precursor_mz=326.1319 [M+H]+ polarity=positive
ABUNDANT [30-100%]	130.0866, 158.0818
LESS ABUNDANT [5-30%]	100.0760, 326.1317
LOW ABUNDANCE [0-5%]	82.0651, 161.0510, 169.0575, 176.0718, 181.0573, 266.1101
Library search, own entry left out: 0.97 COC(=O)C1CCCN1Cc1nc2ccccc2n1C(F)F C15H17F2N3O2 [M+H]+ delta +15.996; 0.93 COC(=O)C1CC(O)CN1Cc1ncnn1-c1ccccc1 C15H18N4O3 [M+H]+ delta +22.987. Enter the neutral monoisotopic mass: 325.1238. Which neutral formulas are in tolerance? C16H21FNO3P (+1.0 ppm), C15H17F2N3O3 (+2.5 ppm), C10H18ClF2N7O (+5.2 ppm); 46 CHNOPSFCl formulas within 10 ppm. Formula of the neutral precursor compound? C15H17F2N3O3. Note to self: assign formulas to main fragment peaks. 266.1101 C13H14F2N3O+; 181.0573 C9H7F2N2+; 158.0818 C7H12NO3+; 130.0866 C6H12NO2+; 100.0760 C5H10NO+; 82.0651 C5H8N+. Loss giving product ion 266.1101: C2H4O2. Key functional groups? ester; alcohol; methoxy; tertiary amine; benzene ring; pyrrolidine; imidazole. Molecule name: methyl 1-{[1-(difluoromethyl)-1H-1,3-benzodiazol-2-yl]methyl}-4-hydroxypyrrolidine-2-carboxylate. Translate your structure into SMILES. COC(=O)C1CC(O)CN1Cc1nc2ccccc2n1C(F)F. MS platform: Bruker timsTOF Pro 2. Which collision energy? 20/40/60 eV combined. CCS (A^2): 169.9.
